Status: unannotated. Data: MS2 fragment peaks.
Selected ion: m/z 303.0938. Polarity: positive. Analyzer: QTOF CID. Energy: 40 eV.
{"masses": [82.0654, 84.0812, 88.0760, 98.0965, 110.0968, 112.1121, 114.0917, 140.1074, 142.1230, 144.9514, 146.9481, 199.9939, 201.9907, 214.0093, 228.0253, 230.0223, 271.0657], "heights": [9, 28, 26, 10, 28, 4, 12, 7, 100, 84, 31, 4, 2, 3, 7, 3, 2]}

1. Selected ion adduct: [M+H]+
2. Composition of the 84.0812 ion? C5H10N+
3. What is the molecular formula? C13H19ClN2O2S
4. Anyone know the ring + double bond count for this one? 5
5. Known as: 5-chloro-N-[1-(2-methoxyethyl)piperidin-4-yl]thiophene-2-carboxamide
6. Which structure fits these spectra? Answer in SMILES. COCCN1CCC(NC(=O)c2ccc(Cl)s2)CC1
